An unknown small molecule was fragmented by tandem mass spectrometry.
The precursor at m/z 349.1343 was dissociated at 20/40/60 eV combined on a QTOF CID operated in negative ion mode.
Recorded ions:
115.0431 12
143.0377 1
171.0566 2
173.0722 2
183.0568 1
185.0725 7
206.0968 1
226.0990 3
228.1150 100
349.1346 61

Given [M-H]-, one obtains M = 349.1343 + 1.0073 = 350.1416 Da.
Of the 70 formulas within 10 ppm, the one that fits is C16H22N4O3S (+0.9 ppm, RDBE 8).
Subformula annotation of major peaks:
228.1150 C13H14N3O-, loss of C3H7NO2S
185.0725 C11H9N2O-, loss of C5H12N2O2S
115.0431 C8H5N-, loss of C8H16N3O3S
Likely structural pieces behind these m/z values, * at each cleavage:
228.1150 *N1CCN(C(=O)c2ccc3[nH]ccc3c2)CC1
115.0431 *c1ccc2[nH]ccc2c1
Note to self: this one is CC(C)NS(=O)(=O)N1CCN(C(=O)c2ccc3[nH]ccc3c2)CC1, C16H22N4O3S.
